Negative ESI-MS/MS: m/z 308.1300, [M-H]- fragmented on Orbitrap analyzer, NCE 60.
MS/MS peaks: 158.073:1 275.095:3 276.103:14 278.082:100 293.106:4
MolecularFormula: C19H19NO3. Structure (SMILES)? COc1ccc2c(=O)c(-c3c(C)cc(C)cc3C)c(O)[nH]c2c1.
